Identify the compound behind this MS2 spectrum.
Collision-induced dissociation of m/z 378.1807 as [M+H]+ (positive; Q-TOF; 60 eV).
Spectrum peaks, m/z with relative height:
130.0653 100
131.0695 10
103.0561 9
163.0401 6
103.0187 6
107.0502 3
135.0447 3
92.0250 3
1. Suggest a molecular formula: C22H23N3O3
2. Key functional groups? ester; amide; methoxy; tertiary amine; benzene ring; indole; piperazine
3. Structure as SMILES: COC(=O)c1ccc(C(=O)N2CCN(Cc3cc4ccccc4[nH]3)CC2)cc1
